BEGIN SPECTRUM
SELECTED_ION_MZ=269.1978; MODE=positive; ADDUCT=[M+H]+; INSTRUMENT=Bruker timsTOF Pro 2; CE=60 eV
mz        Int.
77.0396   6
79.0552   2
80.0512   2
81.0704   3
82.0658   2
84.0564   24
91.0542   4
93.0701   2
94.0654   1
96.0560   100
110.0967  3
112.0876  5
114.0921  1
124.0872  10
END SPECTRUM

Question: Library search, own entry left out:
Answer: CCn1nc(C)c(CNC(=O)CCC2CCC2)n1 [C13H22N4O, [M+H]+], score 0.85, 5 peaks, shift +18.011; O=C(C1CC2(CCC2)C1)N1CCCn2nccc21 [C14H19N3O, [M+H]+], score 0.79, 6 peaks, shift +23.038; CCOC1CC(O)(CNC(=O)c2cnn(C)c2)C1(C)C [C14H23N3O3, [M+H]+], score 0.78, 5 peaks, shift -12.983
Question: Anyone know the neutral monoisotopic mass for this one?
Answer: 268.1899
Question: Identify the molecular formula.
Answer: C13H24N4O2
Question: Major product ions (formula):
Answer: 124.0872 C6H10N3+; 96.0560 C4H6N3+; 84.0564 C3H6N3+
Question: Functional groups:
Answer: alcohol; tertiary amine; piperidine
Question: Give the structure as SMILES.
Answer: CCn1nnc(C)c1CN1CCCCC1(CO)CO
